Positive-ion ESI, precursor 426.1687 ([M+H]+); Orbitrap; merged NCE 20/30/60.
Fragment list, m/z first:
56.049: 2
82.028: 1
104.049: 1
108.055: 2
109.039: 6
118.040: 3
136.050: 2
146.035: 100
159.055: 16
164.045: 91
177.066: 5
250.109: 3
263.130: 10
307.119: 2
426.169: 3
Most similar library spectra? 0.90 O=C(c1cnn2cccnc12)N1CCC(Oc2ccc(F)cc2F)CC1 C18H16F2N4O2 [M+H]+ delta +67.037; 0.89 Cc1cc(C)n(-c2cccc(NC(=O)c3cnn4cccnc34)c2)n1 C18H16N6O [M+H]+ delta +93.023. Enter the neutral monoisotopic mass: 425.1600. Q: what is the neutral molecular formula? C23H19N7O2. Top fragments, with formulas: 263.130 C16H15N4+; 159.055 C9H7N2O+; 146.035 C7H4N3O+. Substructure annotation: amide; benzene ring; pyrazole; pyrimidine. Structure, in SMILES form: c1cc(NC(=O)c2cnn3cccnc23)c(C)cc1NC(=O)c1nn(C)c2ccccc12.
